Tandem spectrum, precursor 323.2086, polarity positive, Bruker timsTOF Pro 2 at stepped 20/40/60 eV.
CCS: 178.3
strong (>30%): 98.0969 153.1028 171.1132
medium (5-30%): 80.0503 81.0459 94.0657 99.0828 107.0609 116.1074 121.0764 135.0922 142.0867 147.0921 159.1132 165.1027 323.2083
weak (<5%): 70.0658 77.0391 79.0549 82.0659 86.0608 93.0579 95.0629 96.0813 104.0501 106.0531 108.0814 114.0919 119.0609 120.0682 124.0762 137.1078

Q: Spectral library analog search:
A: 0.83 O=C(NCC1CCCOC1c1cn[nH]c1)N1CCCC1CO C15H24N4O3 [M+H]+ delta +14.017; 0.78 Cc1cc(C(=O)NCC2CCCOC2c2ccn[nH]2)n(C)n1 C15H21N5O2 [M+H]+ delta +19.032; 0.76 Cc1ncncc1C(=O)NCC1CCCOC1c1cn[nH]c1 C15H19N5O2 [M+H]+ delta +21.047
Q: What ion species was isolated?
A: [M+H]+
Q: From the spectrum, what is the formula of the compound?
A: C16H26N4O3
Q: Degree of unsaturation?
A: 6
Q: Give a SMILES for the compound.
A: CC1C(O)CCCN1C(=O)NCC1CCCOC1c1cn[nH]c1
